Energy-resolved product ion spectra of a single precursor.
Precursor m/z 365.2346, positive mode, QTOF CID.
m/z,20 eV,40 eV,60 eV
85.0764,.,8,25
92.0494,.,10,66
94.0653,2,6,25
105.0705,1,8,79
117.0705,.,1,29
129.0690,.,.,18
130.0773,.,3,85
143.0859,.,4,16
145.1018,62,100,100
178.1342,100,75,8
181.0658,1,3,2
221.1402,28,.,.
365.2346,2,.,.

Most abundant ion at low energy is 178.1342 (C10H16N3+); at high energy it is 145.1018 (C11H13+).
By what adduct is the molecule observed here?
[M+H]+
Top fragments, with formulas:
221.1402 C11H17N4O+; 178.1342 C10H16N3+; 145.1018 C11H13+; 143.0859 C11H11+; 130.0773 C10H10+; 129.0690 C10H9+; 117.0705 C9H9+; 105.0705 C8H9+
From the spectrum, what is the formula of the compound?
C22H28N4O
Propose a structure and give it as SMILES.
Cc1ccc2c(c1)C(NC(=O)N1CCN(Cc3cccnc3)CC1)CCC2
